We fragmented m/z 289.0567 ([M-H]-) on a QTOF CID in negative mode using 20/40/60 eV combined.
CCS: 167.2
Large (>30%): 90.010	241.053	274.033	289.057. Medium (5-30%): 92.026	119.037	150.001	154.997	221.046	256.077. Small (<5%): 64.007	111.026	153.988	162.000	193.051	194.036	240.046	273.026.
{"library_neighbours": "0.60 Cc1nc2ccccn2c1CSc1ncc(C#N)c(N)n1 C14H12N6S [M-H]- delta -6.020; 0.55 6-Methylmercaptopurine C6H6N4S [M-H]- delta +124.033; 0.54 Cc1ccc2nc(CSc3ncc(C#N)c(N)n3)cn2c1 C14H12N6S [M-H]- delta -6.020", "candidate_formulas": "C14H17Cl2FO (-0.2 ppm), C13H11FN4OS (+0.7 ppm), C8H6F4N8 (-4.1 ppm), C11H18Cl2F2O2 (-4.2 ppm); 50 CHNOPSFCl formulas within 10 ppm", "formula": "C13H11FN4OS", "fragments": "274.033 C12H7FN4OS-, 273.026 C12H6FN4OS-, 154.997 C7H4FOS-, 119.037 C5H3N4-, 90.010 C4N3-", "groups": "methoxy, nitrile, thioether, benzene ring, pyrimidine, aryl fluoride", "smiles": "COc1ccc(CSc2ncc(C#N)c(N)n2)cc1F", "name": "4-amino-2-{[(3-fluoro-4-methoxyphenyl)methyl]sulfanyl}pyrimidine-5-carbonitrile"}
